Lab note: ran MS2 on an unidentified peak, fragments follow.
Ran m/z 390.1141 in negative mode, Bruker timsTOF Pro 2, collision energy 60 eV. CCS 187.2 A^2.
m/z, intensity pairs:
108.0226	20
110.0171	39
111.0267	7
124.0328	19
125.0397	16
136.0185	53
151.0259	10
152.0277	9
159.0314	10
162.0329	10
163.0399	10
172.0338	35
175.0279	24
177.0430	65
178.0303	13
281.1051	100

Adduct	[M-H]-
Formula	C20H19F2NO5
Smiles	COc1ccc(C(=O)N2C(C(=O)O)CCC2c2ccccc2)cc1OC(F)F
